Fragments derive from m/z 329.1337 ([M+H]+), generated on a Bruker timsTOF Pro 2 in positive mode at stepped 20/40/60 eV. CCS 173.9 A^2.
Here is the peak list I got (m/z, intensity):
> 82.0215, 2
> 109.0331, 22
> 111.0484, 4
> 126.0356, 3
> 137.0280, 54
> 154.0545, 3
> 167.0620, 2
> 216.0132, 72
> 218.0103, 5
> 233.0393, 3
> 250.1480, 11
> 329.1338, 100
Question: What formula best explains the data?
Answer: C15H21FN2O3S
Question: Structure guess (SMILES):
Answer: CCC1CCCCN1C(=O)c1ccc(F)c(NS(C)(=O)=O)c1
